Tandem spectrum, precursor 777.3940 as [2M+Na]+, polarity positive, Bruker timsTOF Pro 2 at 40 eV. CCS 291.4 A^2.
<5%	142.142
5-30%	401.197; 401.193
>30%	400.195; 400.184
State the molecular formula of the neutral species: C19H25F2N5O.
